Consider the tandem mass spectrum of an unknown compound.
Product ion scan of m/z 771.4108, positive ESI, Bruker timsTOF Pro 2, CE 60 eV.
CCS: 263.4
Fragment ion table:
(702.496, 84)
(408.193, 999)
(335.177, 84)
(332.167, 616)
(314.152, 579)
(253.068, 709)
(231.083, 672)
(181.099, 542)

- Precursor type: [2M+H]+
- How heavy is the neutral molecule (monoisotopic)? 385.2035
- Assign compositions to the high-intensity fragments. 314.152 C14H24N3O3S+; 181.099 C9H13N2O2+
- Which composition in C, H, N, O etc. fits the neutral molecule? C18H31N3O4S
- SMILES: O=C(NC1CCCN(S(=O)(=O)C2CC2)C1)N1CCCC(OC2CCC2)C1
